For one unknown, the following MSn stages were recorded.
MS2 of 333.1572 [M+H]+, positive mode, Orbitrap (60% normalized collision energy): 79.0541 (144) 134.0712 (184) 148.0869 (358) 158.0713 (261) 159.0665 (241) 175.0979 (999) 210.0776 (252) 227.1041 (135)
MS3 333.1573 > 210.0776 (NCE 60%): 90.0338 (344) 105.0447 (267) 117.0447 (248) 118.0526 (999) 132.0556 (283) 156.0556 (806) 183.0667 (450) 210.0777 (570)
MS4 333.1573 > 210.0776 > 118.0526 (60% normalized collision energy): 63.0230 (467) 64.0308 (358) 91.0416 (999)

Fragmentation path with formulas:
C17H17N8+ -(C6H9N3)-> C11H8N5+ -(C4H2N3)-> C7H6N2+
formula	C17H16N8
smiles	c1cc(Nc2cc(C3CC3)[nH]n2)nc(Nc2ccc3nc[nH]c3c2)n1
